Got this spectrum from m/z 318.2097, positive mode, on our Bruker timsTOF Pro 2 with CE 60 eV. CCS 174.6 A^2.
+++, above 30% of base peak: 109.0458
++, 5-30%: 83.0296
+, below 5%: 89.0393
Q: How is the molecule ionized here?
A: [M+H]+
Q: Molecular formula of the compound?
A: C17H24FN5
Q: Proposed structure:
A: CC(C)(C)n1nnnc1CN(Cc1cccc(F)c1)C1CCC1
